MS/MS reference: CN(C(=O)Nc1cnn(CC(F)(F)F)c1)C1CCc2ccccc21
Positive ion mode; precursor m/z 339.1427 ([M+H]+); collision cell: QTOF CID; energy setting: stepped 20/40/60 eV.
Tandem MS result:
[91.0547, 83]  [112.0374, 27]  [115.0549, 197]  [117.0707, 858]  [119.0421, 21]  [122.0357, 34]  [139.0485, 68]  [166.0596, 210]  [172.0324, 23]  [192.0388, 183]  [223.0815, 999]  [339.1436, 103]
Ion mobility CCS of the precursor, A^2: 175.7
